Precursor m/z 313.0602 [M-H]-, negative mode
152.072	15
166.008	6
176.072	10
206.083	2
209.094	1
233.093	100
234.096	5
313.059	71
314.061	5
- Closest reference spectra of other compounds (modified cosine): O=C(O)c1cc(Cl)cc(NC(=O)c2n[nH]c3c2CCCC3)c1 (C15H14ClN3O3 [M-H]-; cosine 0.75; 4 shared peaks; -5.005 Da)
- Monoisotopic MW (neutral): 314.0669
- Formula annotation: C13H15ClN2O5
- Which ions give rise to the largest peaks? 233.093 C12H13N2O3-; 176.072 C10H10NO2-; 152.072 C8H10NO2-
- Predicted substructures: carboxylic acid, amide, piperidine, furan, aryl chloride
- Which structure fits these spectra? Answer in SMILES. CNC(=O)C1CCC(C(=O)O)N(C(=O)c2ccc(Cl)o2)C1
- MS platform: Bruker timsTOF Pro 2
- Which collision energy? 20 eV
- CCS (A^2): 170.5
